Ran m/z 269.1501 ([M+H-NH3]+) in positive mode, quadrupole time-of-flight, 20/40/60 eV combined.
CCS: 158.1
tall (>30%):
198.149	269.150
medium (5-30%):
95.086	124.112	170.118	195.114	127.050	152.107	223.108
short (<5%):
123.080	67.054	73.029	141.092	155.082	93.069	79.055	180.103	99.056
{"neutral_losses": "C3H6O2 (C3H6O2 (methyl acetate or propionic acid)) to 195.114", "formula": "C13H23N3O4", "smiles": "CCOC(=O)C1CCC(C)N(CC(=O)NC(N)=O)C1C", "name": "rac-ethyl (2R,3R,6S)-1-[2-(carbamoylamino)-2-oxoethyl]-2,6-dimethylpiperidine-3-carboxylate"}
